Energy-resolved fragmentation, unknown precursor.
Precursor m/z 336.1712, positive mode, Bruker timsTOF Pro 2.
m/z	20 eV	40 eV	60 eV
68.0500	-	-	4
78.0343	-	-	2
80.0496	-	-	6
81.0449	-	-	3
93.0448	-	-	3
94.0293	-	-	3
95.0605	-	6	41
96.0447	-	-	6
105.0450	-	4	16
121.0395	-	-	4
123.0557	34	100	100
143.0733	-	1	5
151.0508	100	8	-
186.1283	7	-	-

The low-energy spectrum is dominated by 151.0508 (C7H7N2O2+), the high-energy spectrum by 123.0557 (C6H7N2O+).
Ion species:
[M+H]+
Q: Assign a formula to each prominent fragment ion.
151.0508 C7H7N2O2+, 123.0557 C6H7N2O+, 105.0450 C6H5N2+, 95.0605 C5H7N2+
Best-fit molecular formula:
C20H21N3O2
Structure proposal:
CCCN(C(=O)Cn1nc(C)ccc1=O)c1cccc2ccccc12
Compound:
2-(3-methyl-6-oxo-1,6-dihydropyridazin-1-yl)-N-(naphthalen-1-yl)-N-propylacetamide
